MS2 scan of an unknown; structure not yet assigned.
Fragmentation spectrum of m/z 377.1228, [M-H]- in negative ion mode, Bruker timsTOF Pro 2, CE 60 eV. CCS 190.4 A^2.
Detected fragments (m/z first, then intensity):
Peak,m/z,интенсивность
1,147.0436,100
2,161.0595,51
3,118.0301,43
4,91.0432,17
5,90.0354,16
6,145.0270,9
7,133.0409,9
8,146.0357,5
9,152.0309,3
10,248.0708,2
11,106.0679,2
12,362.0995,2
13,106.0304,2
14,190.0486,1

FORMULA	C18H17F3N4O2
NAME	1,6-dimethyl-3-oxo-N-{1-[4-(trifluoromethyl)phenyl]ethyl}-1H,2H,3H-pyrazolo[3,4-b]pyridine-4-carboxamide
SMILES	Cc1cc(C(=O)NC(C)c2ccc(C(F)(F)F)cc2)c2c(=O)[nH]n(C)c2n1
